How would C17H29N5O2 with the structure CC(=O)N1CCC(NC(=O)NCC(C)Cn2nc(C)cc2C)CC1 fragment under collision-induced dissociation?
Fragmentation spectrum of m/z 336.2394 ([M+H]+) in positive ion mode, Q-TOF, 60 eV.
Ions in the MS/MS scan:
Mass: 79.0550 82.0658 84.0816 95.0611 97.0767 109.0766 127.0871 151.1233 194.1292
Relative intensity: 2.5 2.9 18.4 4.2 100.0 53.3 6.4 61.0 9.6
